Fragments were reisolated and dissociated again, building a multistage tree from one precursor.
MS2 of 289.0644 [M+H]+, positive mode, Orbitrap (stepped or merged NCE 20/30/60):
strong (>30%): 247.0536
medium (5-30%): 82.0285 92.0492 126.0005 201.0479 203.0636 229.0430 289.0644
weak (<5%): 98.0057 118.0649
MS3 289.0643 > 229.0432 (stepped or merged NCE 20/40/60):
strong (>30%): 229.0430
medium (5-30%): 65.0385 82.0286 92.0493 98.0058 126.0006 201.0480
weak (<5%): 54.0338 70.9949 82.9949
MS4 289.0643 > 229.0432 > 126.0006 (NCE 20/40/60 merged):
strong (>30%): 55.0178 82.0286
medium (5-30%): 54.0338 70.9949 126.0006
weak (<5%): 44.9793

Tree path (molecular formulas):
C14H13N2O3S+ -(C2H4O2)-> C12H9N2OS+ -(C7H5N)-> C5H4NOS+
{"formula": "C14H12N2O3S", "smiles": "CC(=O)N(c1ccccc1)c1nc(C=CC(=O)O)cs1"}
